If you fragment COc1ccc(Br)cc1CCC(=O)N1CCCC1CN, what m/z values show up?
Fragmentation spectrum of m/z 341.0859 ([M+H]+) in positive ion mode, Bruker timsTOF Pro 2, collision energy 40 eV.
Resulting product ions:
BEGIN PEAKS
198.9759 | 100 = C8H8BrO+
84.0819 | 72 = C5H10N+
324.0598 | 25 = C15H19BrNO2+
168.9657 | 22 = C7H6Br+
212.9909 | 20 = C9H10BrO+
134.0729 | 6 = C9H10O+
101.1089 | 6 = C5H13N2+
170.9812 | 5 = C7H8Br+
197.9693 | 4 = C8H7BrO+
92.0628 | 3 = C7H8+
104.0638 | 3 = C8H8+
309.0351 | 3 = C14H16BrNO2+
341.0853 | 2 = C15H22BrN2O2+
END PEAKS
